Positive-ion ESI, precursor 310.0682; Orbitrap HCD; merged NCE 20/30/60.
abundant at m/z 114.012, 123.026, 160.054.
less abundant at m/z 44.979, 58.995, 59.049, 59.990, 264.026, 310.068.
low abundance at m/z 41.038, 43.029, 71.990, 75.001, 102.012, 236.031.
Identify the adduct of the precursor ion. [M+H]+. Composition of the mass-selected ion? C13H16N3O2S2+. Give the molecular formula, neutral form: C13H15N3O2S2. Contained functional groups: amide, thioether, benzene ring. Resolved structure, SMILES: CCOCc1nnc(NC(=O)CSc2ccccc2)s1.
